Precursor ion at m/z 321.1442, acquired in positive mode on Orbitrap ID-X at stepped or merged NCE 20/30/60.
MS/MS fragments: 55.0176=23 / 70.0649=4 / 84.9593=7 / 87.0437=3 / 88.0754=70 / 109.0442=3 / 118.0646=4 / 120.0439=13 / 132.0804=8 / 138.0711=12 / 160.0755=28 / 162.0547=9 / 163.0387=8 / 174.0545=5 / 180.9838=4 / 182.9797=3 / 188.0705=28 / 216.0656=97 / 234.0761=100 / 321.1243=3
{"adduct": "[M+H]+", "neutral_mass": "320.1372", "precursor_ion": "C16H21N2O5+", "fragments": "234.0761 C12H12NO4+; 216.0656 C12H10NO3+; 188.0705 C11H10NO2+; 162.0547 C9H8NO2+; 160.0755 C10H10NO+; 120.0439 C7H6NO+; 88.0754 C4H10NO+; 55.0176 C3H3O+", "neutral_losses": "C4H9NO (morpholine) to 234.0761", "formula": "C16H20N2O5", "rdbe": "8", "groups": "carboxylic acid; amide; benzene ring; morpholine", "smiles": "O=C(O)CCCC(=O)Nc1ccccc1C(=O)N1CCOCC1", "name": "5-[2-(4-morpholinylcarbonyl)anilino]-5-oxopentanoic acid"}
